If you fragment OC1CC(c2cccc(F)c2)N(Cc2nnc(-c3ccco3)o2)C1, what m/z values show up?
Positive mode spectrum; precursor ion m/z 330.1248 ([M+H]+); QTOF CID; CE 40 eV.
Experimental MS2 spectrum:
72.0450,0.09
109.0459,0.83
123.0623,0.11
127.0553,0.10
129.0717,0.02
133.0446,0.04
135.0616,0.07
137.0348,0.04
146.0542,0.03
147.0615,0.97
149.0772,0.47
159.0621,0.12
164.0878,0.10
176.0881,0.68
194.0983,1.00
